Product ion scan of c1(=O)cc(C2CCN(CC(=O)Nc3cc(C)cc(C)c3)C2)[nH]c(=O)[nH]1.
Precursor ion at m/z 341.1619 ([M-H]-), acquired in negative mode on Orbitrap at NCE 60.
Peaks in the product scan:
41.9982 100 CNO-
120.0819 54 C8H10N-
177.1036 21 C10H13N2O-
139.0513 5 C6H7N2O2-
41.0030 4 C2HO-
108.0455 3 C6H6NO-
149.0721 3 C8H9N2O-
151.0878 3 C8H11N2O-
180.0782 2 C8H10N3O2-
151.0514 2 C7H7N2O2-
